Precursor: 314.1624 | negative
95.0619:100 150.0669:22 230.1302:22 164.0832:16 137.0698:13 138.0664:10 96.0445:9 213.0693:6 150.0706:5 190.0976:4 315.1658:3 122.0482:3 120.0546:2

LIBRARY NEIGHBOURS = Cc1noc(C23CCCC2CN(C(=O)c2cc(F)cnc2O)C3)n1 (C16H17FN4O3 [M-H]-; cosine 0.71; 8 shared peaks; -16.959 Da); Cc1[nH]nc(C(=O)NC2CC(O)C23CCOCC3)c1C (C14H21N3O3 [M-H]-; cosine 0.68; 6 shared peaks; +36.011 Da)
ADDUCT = [M-H]-
NEUTRAL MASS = 315.1695
FORMULA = C16H21N5O2
PRECURSOR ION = C16H20N5O2-
SMILES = Cc1noc(C23CCCC2CN(C(=O)c2n[nH]c(C)c2C)C3)n1
INSTRUMENT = Bruker timsTOF Pro 2
COLLISION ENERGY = 40 eV
CCS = 183.3
